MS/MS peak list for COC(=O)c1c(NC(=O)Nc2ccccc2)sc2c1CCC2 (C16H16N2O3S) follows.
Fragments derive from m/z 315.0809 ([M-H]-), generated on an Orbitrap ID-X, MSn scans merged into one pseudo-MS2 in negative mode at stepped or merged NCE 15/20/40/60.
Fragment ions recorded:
S, > 30 %:
164.017
M, 5–30 %:
50.003, 56.980, 107.991, 136.023, 196.043
W, ≤ 5 %:
58.996, 90.035
